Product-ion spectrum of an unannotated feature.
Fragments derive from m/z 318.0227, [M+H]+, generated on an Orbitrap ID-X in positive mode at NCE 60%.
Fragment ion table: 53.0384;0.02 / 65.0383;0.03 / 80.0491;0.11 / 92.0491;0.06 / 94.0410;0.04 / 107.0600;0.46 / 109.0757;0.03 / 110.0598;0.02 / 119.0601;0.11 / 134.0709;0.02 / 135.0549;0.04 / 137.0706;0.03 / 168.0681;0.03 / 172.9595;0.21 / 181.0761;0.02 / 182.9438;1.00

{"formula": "C14H12BrN3O", "smiles": "O=C(c1cccc(Br)c1)N1CCc2ncncc2C1"}
